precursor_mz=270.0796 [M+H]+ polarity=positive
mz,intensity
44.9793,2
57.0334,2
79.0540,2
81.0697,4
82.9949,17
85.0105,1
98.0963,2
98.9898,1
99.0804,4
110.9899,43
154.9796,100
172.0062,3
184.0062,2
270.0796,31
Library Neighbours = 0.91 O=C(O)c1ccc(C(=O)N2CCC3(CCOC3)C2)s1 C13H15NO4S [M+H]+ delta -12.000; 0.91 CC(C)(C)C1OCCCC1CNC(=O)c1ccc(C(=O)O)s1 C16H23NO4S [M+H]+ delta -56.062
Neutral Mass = 269.0722
Candidate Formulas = C12H15NO4S (+0.5 ppm), C10H17F2NOS2 (+1.3 ppm), C9H16FNO5S (-3.7 ppm), C9H13F2NO6 (+4.6 ppm), C7H10F3N5O3 (-4.6 ppm); 12 CHNOPSFCl formulas within 5 ppm
Formula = C12H15NO4S
Precursor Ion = C12H16NO4S+
Rdbe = 6
Smiles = O=C(O)c1ccc(C(=O)NCC2CCCOC2)s1
Instrument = Orbitrap ID-X, MSn scans merged into one pseudo-MS2
Collision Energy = NCE 20/30/40/60 merged
